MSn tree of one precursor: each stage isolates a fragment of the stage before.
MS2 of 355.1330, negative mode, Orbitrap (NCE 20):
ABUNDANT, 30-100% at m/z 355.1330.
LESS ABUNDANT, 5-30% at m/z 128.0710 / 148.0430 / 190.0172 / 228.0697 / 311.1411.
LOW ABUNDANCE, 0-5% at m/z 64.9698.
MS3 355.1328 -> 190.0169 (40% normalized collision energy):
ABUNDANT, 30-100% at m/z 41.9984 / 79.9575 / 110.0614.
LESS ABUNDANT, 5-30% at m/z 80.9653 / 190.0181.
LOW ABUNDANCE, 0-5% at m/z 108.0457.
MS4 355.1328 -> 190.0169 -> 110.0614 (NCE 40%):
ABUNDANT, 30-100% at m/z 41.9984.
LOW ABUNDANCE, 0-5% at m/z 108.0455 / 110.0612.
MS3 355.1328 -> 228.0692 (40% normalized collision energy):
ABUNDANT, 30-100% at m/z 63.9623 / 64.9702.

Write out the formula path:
C16H23N2O5S- -(C10H15NO)-> C6H8NO4S- -(O3S)-> C6H8NO-
C16H23N2O5S- -(C6H9NO2)-> C10H14NO3S-
Precursor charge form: [M-H]-. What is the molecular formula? C16H24N2O5S. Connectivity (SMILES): O(C)CCN(Cc1ccccc1)S(=O)(=O)N1CCC(C(=O)O)CC1.
